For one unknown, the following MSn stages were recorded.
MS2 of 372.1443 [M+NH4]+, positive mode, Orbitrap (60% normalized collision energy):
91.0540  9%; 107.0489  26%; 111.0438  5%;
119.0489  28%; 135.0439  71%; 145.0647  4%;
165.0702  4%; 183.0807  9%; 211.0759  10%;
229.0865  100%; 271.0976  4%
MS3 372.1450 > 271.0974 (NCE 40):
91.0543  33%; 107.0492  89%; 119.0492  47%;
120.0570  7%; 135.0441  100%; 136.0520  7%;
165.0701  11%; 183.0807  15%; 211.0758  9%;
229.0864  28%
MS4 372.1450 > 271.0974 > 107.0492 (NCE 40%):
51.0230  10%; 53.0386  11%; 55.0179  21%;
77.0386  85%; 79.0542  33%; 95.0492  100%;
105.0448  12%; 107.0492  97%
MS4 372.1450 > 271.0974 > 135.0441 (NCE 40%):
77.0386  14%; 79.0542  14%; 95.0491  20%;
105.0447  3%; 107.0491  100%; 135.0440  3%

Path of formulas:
C20H22NO6+ -(C4H7NO2)-> C16H15O4+ -(C9H8O3)-> C7H7O+
C20H22NO6+ -(C4H7NO2)-> C16H15O4+ -(C8H8O2)-> C8H7O2+
{"formula": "C20H18O6", "class": "Phenylpropanoids and polyketides / Stilbenes", "smiles": "c1cc(C=Cc2cc(OC(C)=O)cc(OC(C)=O)c2)ccc1OC(C)=O", "name": "triacetylresveratrol"}
